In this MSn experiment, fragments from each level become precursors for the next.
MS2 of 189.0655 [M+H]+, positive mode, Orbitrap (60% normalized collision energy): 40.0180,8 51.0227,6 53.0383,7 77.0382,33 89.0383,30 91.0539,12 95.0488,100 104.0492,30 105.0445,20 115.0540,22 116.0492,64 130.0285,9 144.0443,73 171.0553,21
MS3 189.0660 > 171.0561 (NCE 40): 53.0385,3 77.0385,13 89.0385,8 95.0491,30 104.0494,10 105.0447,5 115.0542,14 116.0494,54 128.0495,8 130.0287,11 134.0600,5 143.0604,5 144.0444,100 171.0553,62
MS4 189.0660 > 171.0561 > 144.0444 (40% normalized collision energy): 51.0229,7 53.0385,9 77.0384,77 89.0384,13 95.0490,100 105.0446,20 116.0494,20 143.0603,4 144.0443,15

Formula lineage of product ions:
C10H9N2O2+ -(H2O)-> C10H7N2O+ -(CHN)-> C9H6NO+
1. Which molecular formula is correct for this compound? C10H8N2O2
2. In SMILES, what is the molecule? c1ccccc1-c1[nH]ncc1C(=O)O
3. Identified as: 3-phenyl-1H-pyrazole-4-carboxylic acid
